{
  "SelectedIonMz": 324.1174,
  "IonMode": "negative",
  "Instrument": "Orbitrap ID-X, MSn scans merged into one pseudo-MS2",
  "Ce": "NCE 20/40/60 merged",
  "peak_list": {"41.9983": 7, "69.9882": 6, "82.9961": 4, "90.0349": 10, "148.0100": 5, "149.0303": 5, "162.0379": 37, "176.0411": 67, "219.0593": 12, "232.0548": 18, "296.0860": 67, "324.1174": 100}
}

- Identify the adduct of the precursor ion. [M-H]-
- Neutral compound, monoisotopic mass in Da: 325.1249
- Which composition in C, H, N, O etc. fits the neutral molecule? C18H19N3OS
- Exercise: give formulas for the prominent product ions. 296.0860 C16H14N3OS-, 232.0548 C11H10N3OS-, 176.0411 C9H8N2S-
- What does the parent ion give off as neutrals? C2H4 (ethylene) to 296.0860, C7H8 (toluene) to 232.0548
- Translate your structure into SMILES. Cn1c(NCc2ccccc2)nc2sc3c(c2c1=O)CCCC3
